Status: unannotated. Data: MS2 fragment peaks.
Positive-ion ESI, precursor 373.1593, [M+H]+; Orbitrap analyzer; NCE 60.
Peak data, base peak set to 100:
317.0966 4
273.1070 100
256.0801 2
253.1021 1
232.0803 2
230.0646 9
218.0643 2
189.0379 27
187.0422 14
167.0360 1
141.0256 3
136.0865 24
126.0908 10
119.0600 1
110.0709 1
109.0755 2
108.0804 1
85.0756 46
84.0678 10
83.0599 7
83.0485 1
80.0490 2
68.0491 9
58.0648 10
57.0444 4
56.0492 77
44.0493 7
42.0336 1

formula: C15H19F3N6O2
groups: carbamate; piperazine; trifluoromethyl
smiles: CC(C)(C)OC(=O)N1CCN(c2ccc3nnc(C(F)(F)F)n3n2)CC1
